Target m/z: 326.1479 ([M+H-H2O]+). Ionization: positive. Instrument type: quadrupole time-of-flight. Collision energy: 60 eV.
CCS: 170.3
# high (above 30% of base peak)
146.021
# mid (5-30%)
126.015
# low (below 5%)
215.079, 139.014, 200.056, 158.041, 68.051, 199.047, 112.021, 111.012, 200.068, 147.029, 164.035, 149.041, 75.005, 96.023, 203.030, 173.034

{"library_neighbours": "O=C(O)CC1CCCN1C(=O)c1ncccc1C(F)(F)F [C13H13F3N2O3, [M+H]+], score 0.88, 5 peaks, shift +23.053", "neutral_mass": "343.1508", "formula": "C16H20F3N3O2", "fragments": "215.079 C10H10F3N2+; 200.056 C9H7F3N2+; 146.021 C6H3F3N+; 126.015 C6H2F2N+", "groups": "amide, pyridine, piperidine, trifluoromethyl", "smiles": "N(C(=O)C1CCCCN1C(=O)CCC)c1cc(C(F)(F)F)ccn1"}
